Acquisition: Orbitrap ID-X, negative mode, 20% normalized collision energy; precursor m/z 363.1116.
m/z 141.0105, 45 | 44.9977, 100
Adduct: [M+HCOO]-
Neutral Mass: 318.1135
Candidate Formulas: C16H19N2O3P (+0.2 ppm), C17H19ClN2O2 (-0.3 ppm), C9H21Cl2FN6O (-1.2 ppm), C15H15FN4O3 (+1.8 ppm); 26 CHNOPSFCl formulas within 5 ppm
Formula: C17H19ClN2O2
Smiles: Cc1cc(Cl)ccc1OCCCC(=O)NCc1cccnc1
